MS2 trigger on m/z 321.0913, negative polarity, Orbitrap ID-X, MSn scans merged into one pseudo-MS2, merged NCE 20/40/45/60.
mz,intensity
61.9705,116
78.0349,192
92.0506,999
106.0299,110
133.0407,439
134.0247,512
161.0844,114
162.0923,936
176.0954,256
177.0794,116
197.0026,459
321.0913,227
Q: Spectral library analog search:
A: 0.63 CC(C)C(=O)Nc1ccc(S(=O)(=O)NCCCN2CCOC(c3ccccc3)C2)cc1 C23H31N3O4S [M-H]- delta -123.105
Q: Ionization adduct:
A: [M-H]-
Q: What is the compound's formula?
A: C15H18N2O4S
Q: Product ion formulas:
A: 197.0026 C7H5N2O3S-; 162.0923 C10H12NO-; 92.0506 C6H6N-
Q: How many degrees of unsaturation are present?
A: 8
Q: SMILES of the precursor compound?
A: CCCC(=O)Nc1ccc(S(=O)(=O)NCc2ccco2)cc1
Q: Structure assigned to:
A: N-(4-{[(2-furylmethyl)amino]sulfonyl}phenyl)butanamide
